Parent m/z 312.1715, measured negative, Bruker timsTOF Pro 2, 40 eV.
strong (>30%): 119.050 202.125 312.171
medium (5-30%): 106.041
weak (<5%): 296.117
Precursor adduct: [M-H]-
Neutral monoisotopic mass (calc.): 313.1790
Elemental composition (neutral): C18H23N3O2
Looking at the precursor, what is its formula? C18H22N3O2-
Q: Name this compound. 4-[2-(4-methoxyphenyl)ethyl]-1-(1H-pyrazole-3-carbonyl)piperidine
What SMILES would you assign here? COc1ccc(CCC2CCN(C(=O)c3cc[nH]n3)CC2)cc1
